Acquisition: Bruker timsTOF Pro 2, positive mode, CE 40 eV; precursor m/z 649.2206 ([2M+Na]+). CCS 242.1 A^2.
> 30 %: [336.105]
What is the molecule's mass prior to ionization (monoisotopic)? 313.1150. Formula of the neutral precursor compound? C13H14F3N5O. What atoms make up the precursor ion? C26H28F6N10NaO2+.
